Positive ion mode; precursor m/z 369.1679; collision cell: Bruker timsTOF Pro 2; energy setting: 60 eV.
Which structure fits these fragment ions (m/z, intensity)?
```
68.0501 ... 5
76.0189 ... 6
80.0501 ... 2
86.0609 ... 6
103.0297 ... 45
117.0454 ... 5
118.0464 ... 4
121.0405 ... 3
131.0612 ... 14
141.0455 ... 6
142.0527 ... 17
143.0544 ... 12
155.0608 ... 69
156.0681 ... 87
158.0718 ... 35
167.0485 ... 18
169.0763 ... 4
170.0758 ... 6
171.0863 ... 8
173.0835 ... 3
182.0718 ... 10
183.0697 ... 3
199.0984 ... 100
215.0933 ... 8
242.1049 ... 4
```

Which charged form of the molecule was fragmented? [M+H]+
Top-ranked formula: C18H20N6O3
Resolved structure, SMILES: CC(=O)N1CC(O)CC1c1nc(-c2ccc(-n3nc(C)cc3C)nc2)no1
